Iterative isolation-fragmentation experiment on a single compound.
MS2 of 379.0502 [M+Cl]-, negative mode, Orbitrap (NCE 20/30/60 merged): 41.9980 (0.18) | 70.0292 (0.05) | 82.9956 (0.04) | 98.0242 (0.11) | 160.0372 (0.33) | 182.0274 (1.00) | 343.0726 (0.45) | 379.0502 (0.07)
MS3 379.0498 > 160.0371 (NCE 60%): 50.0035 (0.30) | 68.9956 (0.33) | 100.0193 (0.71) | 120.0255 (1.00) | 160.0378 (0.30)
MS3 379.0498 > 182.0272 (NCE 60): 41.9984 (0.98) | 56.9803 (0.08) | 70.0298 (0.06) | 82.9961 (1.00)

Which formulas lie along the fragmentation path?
C15H15ClF3N2O2S- -(C7H7ClF3N)-> C8H8NO2S-
Question: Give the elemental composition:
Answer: C15H15F3N2O2S
Question: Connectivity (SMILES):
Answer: CC(O)(CNC(=O)Nc1cccc(C(F)(F)F)c1)c1cccs1
